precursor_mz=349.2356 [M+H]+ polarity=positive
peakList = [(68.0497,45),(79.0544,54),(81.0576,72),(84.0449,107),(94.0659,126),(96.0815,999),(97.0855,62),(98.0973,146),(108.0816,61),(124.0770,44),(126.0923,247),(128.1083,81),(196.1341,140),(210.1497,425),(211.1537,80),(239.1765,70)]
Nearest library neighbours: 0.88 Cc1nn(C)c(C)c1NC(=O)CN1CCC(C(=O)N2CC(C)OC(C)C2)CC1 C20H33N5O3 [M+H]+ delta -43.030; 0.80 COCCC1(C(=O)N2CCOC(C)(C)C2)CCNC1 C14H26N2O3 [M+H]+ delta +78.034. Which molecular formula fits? C17H28N6O2. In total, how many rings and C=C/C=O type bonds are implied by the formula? 7. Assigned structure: CC1CN(C(=O)C2CCN(Cc3nnnn3C3CC3)CC2)CC(C)O1. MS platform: Bruker timsTOF Pro 2. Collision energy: 60 eV. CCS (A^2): 190.9.
